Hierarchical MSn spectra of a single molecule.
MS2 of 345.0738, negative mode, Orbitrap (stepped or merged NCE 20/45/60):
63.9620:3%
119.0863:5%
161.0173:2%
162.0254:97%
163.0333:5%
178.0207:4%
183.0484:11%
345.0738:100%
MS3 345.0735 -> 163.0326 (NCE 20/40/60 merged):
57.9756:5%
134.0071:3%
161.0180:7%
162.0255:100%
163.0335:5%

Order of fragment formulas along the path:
C17H17N2O2S2- -(C9H10O2S)-> C8H7N2S-
Question: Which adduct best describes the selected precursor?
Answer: [M-H]-
Question: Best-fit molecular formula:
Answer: C17H18N2O2S2
Question: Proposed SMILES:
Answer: Cc1cc(C)c(S(=O)(=O)Nc2nc3c(C)cccc3s2)c(C)c1
